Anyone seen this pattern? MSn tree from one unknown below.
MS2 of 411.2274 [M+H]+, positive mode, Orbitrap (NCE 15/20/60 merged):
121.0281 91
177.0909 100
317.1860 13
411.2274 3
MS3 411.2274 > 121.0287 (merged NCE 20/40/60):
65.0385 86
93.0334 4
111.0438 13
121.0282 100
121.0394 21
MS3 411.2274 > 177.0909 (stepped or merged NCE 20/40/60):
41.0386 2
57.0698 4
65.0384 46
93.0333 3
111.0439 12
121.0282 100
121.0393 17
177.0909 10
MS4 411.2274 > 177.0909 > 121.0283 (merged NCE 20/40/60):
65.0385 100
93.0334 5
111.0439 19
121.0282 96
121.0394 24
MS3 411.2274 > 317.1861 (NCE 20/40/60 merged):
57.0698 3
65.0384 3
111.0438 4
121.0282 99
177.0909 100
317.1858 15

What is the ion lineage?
C24H31N2O4+ -(C17H26N2O2)-> C7H5O2+
C24H31N2O4+ -(C13H18N2O2)-> C11H13O2+ -(C4H8)-> C7H5O2+
C24H31N2O4+ -(C6H6O)-> C18H25N2O3+
1. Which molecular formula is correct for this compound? C24H30N2O4
2. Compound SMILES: CCCCOc1ccc(C(=O)NCC2CCN(C(=O)Oc3ccccc3)CC2)cc1
